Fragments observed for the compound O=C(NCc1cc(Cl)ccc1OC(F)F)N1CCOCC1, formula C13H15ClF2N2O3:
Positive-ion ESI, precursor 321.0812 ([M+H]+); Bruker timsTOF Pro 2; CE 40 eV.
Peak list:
BIG PEAKS (>30%): m/z 70.029 [C3H4NO+]; 114.055 [C5H8NO2+]; 88.076 [C4H10NO+]; 141.011; 168.022 [C8H7ClNO+]
MID-SIZE PEAKS (5-30%): m/z 191.007 [C8H6ClF2O+]; 70.065 [C4H8N+]; 125.016
SMALL PEAKS (<5%): m/z 118.066
Collision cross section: 169.1
